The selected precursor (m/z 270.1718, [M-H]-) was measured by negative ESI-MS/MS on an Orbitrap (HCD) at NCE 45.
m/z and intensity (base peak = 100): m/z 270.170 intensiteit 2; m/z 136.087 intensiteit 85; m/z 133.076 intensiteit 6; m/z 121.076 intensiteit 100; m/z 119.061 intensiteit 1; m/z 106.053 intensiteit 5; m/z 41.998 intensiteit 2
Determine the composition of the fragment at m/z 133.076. C8H9N2-. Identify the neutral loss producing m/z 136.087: C8H10N2. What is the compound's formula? C15H21N5. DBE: 8. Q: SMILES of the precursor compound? CCc1cc(N2CCC(c3ncc[nH]3)CC2)nc(C)n1.
